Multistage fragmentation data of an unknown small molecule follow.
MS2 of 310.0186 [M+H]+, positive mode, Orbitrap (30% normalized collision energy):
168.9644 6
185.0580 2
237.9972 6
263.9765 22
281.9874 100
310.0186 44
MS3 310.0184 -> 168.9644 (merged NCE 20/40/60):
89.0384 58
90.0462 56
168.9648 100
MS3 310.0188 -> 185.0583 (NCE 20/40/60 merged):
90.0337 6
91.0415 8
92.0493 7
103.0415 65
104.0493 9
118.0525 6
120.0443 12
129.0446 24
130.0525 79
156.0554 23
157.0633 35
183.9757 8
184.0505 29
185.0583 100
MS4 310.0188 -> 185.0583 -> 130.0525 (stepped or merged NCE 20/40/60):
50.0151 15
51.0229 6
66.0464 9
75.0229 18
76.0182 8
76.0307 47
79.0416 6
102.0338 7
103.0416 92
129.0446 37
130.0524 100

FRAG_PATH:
C12H13BrN3O2+ -(C2H6BrO)-> C10H7N3O+ -(C2HNO)-> C8H6N2+
Q: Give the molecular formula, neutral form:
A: C12H12BrN3O2
Q: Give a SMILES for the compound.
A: CCOC(=O)c1cnn(-c2cccc(Br)c2)c1N
